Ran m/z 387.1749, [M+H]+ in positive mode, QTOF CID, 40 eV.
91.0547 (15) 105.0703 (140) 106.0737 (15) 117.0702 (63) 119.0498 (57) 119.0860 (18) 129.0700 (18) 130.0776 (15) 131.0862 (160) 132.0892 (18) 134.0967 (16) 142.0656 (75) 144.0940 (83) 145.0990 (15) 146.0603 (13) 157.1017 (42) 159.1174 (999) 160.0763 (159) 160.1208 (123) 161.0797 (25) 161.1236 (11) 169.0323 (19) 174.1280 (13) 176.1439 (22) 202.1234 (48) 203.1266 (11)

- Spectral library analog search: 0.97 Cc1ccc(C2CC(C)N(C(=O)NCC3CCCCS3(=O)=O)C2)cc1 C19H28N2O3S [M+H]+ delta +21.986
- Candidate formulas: C8H23ClF4N10O (-1.2 ppm), C21H26N2O3S (+3.1 ppm), C22H19FN6 (+5.4 ppm), C15H31O9P (-7.6 ppm), C13H24F6N2O4 (+9.3 ppm); 99 CHNOPSFCl formulas within 10 ppm
- Deduce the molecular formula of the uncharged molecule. C21H26N2O3S
- Can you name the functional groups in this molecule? sulfone, urea, benzene ring, pyrrolidine
- Output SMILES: c1(C2CC(C)N(C(=O)NCc3ccccc3S(C)(=O)=O)C2)ccc(C)cc1
